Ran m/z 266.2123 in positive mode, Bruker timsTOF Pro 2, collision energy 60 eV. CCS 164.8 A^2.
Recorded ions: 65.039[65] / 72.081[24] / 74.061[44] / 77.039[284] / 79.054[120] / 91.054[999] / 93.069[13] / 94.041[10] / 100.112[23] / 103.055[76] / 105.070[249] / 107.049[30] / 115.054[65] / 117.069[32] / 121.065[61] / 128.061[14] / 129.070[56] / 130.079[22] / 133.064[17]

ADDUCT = [M+H]+
NEUTRAL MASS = 265.2042
FORMULA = C16H27NO2
SMILES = CC(C)NCC(O)COc1ccccc1C(C)(C)C
